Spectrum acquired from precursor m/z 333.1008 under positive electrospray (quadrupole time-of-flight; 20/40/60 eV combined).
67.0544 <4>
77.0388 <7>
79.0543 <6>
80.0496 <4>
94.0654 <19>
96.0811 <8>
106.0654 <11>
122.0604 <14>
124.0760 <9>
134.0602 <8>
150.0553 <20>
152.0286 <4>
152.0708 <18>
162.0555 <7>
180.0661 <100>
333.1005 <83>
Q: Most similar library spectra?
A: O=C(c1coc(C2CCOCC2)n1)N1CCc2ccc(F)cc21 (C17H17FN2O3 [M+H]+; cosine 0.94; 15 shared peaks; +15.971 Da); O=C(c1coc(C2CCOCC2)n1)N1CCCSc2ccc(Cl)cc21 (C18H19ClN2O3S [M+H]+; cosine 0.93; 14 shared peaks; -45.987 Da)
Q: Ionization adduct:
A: [M+H]+
Q: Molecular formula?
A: C17H17ClN2O3
Q: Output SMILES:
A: C1CN(C(=O)c2coc(C3CCOCC3)n2)c2ccc(Cl)cc21
